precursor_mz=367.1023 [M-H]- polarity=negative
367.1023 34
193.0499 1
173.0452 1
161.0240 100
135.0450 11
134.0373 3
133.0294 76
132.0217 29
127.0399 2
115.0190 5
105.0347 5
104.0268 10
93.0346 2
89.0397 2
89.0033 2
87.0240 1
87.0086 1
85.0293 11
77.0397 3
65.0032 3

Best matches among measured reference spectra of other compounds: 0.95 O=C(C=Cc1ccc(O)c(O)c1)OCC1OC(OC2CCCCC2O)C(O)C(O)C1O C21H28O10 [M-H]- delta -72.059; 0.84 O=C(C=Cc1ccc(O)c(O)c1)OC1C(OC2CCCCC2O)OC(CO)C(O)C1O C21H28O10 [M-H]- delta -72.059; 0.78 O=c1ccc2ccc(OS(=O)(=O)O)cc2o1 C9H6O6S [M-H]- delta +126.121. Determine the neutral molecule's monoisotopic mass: 368.1107. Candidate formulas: C23H22Cl2 (-0.8 ppm), C17H20O9 (-3.1 ppm), C13H17ClN8O3 (-4.4 ppm); 66 CHNOPSFCl formulas within 5 ppm. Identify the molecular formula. C17H20O9. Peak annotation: 161.0240 C9H5O3-; 135.0450 C8H7O2-; 133.0294 C8H5O2-; 132.0217 C8H4O2-; 115.0190 C8H3O-; 105.0347 C7H5O-; 85.0293 C4H5O2-; 65.0032 C4HO-. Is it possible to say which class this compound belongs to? Alcohols and polyols. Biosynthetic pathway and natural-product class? Shikimates and Phenylpropanoids; Phenylpropanoids (C6-C3). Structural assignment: Oc1cc(C=CC(=O)OC2CC(O)(C(=O)OC)CC(O)C2O)ccc1O. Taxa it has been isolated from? Sinoadina racemosa, Chimarrhis turbinata, Centaurea bracteata, Viburnum dilatatum and others. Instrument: Orbitrap ID-X, MSn scans merged into one pseudo-MS2. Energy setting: NCE 20/30/40/60 merged.
